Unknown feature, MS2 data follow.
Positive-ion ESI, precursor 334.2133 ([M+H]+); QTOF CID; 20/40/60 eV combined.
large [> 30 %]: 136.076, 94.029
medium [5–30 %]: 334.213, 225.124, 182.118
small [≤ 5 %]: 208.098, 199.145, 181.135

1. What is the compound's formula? C18H27N3O3
2. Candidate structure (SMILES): CC(C)n1cccc1C(=O)N1CCC(C2OCCC2C(N)=O)CC1
